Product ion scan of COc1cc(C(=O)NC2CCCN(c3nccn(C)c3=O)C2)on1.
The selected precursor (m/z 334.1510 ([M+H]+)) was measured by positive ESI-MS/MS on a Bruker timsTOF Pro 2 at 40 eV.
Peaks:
small peaks | 98.0243, 150.0675
mid-size peaks | 111.0566, 126.0196, 126.0674, 151.0876, 163.0876, 175.0874, 209.0925
big peaks | 138.0673, 164.0830, 192.1142
